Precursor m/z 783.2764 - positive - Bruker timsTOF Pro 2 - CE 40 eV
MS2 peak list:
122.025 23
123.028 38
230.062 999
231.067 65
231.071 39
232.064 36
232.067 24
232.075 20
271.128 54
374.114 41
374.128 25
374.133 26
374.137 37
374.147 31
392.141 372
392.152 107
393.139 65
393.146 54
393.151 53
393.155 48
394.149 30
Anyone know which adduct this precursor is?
[2M+H]+
Neutral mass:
391.1332
Formula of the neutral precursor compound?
C22H18FN3O3
Predicted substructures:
amide, lactam, benzene ring, pyridine, aryl fluoride
Suggested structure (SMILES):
O=C1CCc2cc(NC(=O)c3cccnc3OCc3ccccc3F)ccc2N1
